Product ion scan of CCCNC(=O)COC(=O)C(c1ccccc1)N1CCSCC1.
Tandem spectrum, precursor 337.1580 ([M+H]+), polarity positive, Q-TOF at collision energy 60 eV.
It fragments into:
72.081	12	C4H10N+
77.039	5	C6H5+
79.054	6	C6H7+
91.054	20	C7H7+
100.076	5	C5H10NO+
104.050	4	C7H6N+
105.070	18	C8H9+
106.067	9
109.011	18
118.065	8	C8H8N+
121.011	5
136.022	100
138.018	5
164.053	67	C9H10NS+
166.050	5	C8H8NO3+
192.085	22	C11H14NS+
